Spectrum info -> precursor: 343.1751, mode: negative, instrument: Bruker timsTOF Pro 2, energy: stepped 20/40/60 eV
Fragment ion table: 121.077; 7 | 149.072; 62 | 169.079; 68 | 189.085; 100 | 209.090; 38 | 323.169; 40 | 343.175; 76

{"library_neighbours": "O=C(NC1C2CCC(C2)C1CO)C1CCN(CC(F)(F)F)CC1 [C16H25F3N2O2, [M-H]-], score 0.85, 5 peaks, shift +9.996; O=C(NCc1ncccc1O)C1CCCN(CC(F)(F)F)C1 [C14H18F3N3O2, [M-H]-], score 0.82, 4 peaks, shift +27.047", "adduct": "[M-H]-", "formula": "C16H23F3N4O", "smiles": "O=C(NCc1[nH]nc2c1CCCC2)C1CCCN(CC(F)(F)F)C1"}
